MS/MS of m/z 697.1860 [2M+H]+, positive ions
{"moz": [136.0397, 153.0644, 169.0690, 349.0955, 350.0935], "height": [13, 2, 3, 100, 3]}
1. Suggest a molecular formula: C17H17ClN2O4
2. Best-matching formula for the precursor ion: C34H35Cl2N4O8+
3. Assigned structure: CCC(NC(=O)c1ccc(=O)n(C)c1)(C(=O)O)c1ccc(Cl)cc1
4. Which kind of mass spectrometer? Bruker timsTOF Pro 2
5. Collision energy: 40 eV
6. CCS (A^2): 289.3
